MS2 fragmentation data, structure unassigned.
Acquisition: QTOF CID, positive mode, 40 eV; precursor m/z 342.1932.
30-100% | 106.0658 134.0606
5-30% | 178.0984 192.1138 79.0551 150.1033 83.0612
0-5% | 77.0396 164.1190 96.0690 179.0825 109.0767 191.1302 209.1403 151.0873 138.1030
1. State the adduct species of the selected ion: [M+H]+
2. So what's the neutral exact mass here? 341.1852
3. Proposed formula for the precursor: C18H24N5O2+
4. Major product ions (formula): 192.1138 C10H14N3O+; 178.0984 C9H12N3O+; 150.1033 C8H12N3+; 134.0606 C8H8NO+; 106.0658 C7H8N+
5. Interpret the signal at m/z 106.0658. C7H8N+
6. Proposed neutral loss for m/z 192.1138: C8H10N2O
7. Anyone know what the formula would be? C18H23N5O2
8. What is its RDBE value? 10
9. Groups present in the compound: amide, lactam, imidazole
10. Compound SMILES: CN1C(=O)CCC(NC(=O)c2cc[nH]c2C2CC2)C1c1nccn1C
